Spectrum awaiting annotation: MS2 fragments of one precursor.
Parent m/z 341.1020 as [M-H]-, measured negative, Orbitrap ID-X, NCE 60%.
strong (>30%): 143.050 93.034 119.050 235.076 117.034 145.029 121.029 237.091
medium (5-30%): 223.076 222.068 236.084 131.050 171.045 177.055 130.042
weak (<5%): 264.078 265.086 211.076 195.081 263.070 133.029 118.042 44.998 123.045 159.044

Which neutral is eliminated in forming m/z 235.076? C3H6O4
What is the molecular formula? C19H18O6
What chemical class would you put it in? Phenols / 1-hydroxy-2-unsubstituted benzenoids
Structural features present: carboxylic acid, ester, phenol, methoxy, benzene ring
Give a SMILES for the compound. COC(=O)C1C(c2ccc(O)cc2)C(C(=O)O)C1c1ccc(O)cc1
